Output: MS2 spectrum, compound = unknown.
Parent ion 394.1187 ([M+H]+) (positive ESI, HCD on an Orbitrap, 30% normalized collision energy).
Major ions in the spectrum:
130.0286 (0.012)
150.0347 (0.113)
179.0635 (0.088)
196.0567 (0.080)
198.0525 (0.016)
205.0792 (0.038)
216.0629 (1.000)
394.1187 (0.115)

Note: [M+H]+ assumed; M = 394.1187 - 1.0073 = 393.1114 Da.
With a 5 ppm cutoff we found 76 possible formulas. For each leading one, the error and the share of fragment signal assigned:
C16H16F5N3O3 +0.6 ppm, 100%
C14H13F2N9O3 +1.2 ppm, 100%
C19H18F3N3OS -2.1 ppm, 100%
Coverage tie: C19H18F3N3OS and C16H16F5N3O3. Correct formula C19H18F3N3OS, mass error -2.1 ppm, RDBE 11.
Product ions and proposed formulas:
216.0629 C10H9F3NO+, loss of C9H10N2S
205.0792 C11H13N2S+, loss of C8H6F3NO
196.0567 C10H8F2NO+, loss of C9H11FN2S
179.0635 C9H11N2S+, loss of C10H8F3NO
150.0347 C8H5FNO+, loss of C11H14F2N2S
Annotated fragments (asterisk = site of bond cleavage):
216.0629 *CCNC(=O)c1ccccc1C(F)(F)F
205.0792 *CCn1nc(C)c(-c2cccs2)c1C
179.0635 *n1nc(C)c(-c2cccs2)c1C
Spectrum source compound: Cc1nn(CCNC(=O)c2ccccc2C(F)(F)F)c(C)c1-c1cccs1, C19H18F3N3OS.
